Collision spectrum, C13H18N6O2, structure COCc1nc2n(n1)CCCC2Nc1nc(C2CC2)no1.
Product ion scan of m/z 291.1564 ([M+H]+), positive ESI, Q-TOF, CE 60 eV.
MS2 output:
m/z | abundance | Annotation
:--- | :--- | :---
68.051 | 0.230 | C4H6N+
77.040 | 0.193 | 
78.035 | 0.675 | 
80.051 | 0.407 | 
82.041 | 0.400 | C3H4N3+
83.049 | 0.238 | 
93.045 | 0.205 | C5H5N2+
105.045 | 0.201 | C6H5N2+
106.065 | 0.217 | 
107.024 | 0.251 | C5H3N2O+
107.061 | 0.252 | C6H7N2+
108.057 | 0.180 | C5H6N3+
121.052 | 0.617 | C5H5N4+
133.064 | 0.477 | 
134.071 | 1.000 | C7H8N3+
135.079 | 0.395 | 
136.086 | 0.163 | C7H10N3+
149.083 | 0.181 | C7H9N4+
150.090 | 0.211 | 
177.077 | 0.541 | 
